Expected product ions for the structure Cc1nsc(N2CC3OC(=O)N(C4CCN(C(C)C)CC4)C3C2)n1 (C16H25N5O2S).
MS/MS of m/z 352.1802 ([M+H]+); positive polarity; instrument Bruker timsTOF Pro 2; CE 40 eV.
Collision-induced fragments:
>30%: 84.081 [C5H10N+] 126.129 [C8H16N+] 352.181 [C16H26N5O2S+]
5-30%: 82.065 [C5H8N+] 124.113 [C8H14N+] 166.044 [C7H8N3S+] 227.060 293.106 [C13H17N4O2S+] 310.132
<5%: 72.081 [C4H10N+] 98.007 125.019 [C5H5N2S+] 128.072 [C6H10NO2+] 265.073
CCS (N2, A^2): 177.2
